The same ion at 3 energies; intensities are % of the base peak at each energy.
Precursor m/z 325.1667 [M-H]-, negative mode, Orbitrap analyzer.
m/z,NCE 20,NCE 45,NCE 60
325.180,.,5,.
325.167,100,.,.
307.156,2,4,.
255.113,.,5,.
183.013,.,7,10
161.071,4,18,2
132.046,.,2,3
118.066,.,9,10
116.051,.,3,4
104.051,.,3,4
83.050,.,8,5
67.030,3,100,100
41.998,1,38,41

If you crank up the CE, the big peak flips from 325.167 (C18H21N4O2-) to 67.030 (C3H3N2-).
Which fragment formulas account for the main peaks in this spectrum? 161.071 C9H9N2O-, 67.030 C3H3N2-, 41.998 CNO-. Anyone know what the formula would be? C18H22N4O2. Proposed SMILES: c1cnn(CC2CC(O)C(NC(=O)c3ccnc4c3CCC4)C2)c1.
